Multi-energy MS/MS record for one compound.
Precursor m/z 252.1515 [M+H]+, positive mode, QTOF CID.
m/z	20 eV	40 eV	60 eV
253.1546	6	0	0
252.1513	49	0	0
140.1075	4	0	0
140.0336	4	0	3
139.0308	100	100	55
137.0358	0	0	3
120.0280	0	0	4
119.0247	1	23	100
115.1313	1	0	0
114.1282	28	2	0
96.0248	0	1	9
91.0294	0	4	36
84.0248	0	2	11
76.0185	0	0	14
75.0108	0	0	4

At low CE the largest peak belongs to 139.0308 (C6H4FN2O+); by high CE, 119.0247 (C6H3N2O+) is largest.
- Which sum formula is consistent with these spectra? C13H18FN3O
- Which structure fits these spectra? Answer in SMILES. N(C(=O)N1CCCCC(C)C1)c1ccc(F)nc1
